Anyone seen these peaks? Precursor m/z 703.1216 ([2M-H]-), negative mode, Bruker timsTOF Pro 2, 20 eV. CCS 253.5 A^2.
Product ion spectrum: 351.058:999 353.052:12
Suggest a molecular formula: C16H17ClN2O3S.
